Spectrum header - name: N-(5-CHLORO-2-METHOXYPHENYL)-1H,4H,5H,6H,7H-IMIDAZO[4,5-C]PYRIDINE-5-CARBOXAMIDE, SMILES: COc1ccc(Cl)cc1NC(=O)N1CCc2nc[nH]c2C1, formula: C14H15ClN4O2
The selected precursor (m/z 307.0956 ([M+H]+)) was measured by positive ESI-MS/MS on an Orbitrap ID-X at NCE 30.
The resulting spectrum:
307.0959(35)
158.0364(63)
150.0658(1000)
124.0865(155)
107.0600(179)
95.0600(166)
83.0600(23)
